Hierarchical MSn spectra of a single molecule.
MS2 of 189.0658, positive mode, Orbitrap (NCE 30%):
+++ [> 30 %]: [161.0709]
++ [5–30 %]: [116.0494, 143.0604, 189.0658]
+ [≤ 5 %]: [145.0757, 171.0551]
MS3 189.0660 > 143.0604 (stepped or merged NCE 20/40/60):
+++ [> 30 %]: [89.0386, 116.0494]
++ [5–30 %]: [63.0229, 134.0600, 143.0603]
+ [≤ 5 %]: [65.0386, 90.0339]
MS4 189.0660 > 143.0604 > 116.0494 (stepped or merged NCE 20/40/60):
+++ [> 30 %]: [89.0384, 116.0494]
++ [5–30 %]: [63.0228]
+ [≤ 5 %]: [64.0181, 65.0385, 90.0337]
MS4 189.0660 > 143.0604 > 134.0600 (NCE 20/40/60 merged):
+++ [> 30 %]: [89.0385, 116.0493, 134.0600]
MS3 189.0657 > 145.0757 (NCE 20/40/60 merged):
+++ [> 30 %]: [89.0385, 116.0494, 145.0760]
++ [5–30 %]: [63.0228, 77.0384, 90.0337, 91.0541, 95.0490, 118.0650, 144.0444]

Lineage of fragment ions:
C10H9N2O2+ -(CH2O2)-> C9H7N2+ -(CHN)-> C8H6N+
C10H9N2O2+ -(CO2)-> C9H9N2+
ADDUCT	[M+H]+
FORMULA	C10H8N2O2
SMILES	Nc1cc(C(=O)O)nc2ccccc12
